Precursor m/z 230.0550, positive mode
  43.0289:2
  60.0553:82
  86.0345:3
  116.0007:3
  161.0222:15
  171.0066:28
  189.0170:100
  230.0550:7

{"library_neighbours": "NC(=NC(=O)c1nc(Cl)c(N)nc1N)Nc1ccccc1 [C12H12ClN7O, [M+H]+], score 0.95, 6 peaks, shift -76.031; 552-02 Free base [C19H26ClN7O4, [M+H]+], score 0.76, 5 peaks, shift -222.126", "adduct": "[M+H]+", "formula": "C6H8ClN7O", "fragments": "171.0066 C5H4ClN4O+; 60.0553 CH6N3+", "rdbe": "6", "groups": "guanidine; aryl chloride", "smiles": "NC(N)=NC(=O)c1nc(Cl)c(N)nc1N", "name": "Amiloride", "instrument": "Orbitrap ID-X", "collision_energy": "NCE 30"}
